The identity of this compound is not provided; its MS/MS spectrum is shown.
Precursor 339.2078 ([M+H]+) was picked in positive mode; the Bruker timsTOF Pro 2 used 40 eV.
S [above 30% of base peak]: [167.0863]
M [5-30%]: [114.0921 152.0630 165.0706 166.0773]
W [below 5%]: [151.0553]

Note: [M+H]+ assumed; M = 339.2078 - 1.0073 = 338.2005 Da.
Candidates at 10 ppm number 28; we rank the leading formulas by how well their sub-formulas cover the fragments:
C21H26N2O2 +3.2 ppm, 96%
C11H24F2N8O2 +4.4 ppm, 92%
C26H26 -8.7 ppm, 89%
C12H28FN6O2P +2.9 ppm, 88%
C14H23FN8O +7.8 ppm, 15%
Scoring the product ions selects C21H26N2O2 (mass error +3.2 ppm, RDBE 10).
MS2 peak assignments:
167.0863 C13H11+, loss of C8H16N2O2
166.0773 C13H10+, loss of C8H17N2O2
165.0706 C13H9+, loss of C8H18N2O2
114.0921 C6H12NO+, loss of C15H15NO
The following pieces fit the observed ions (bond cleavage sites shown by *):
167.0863 *C(c1ccccc1)c1ccccc1
166.0773 *C(c1ccccc1)c1ccccc1
165.0706 *C(c1ccccc1)c1ccccc1
114.0921 *CN1CC(O)CC1C
Hence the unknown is CC1CC(O)CN1CC(=O)N(C)C(c1ccccc1)c1ccccc1, corresponding to C21H26N2O2.
